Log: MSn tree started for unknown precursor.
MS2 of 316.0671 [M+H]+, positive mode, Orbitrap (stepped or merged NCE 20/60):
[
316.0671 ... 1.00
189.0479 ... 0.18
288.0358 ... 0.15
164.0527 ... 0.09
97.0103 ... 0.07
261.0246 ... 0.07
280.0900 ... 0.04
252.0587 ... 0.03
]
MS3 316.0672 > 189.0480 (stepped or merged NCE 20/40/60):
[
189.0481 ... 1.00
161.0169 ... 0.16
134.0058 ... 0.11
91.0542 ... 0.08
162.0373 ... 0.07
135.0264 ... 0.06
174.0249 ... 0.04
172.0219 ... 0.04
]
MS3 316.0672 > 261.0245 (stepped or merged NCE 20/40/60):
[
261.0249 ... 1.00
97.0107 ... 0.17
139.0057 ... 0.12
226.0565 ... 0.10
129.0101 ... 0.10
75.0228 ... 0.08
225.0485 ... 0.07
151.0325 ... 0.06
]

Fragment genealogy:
C16H15ClN3S+ -(C6H6ClN)-> C10H9N2S+
C16H15ClN3S+ -(C3H5N)-> C13H10ClN2S+
Question: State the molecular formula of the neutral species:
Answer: C16H14ClN3S
Question: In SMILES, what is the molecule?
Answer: Clc1cccc(Nc2ncnc3sc4c(c23)CCCC4)c1
